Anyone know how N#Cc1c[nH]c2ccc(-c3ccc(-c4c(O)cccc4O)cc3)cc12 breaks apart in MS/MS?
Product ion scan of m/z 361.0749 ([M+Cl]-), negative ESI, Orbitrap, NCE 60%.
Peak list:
mass:
254.0831,257.0701,269.1063,280.0989,281.1066,325.0961
I(rel):
11,13,17,13,43,100
ann:
-,-,-,C20H12N2-,C20H13N2-,C21H13N2O2-
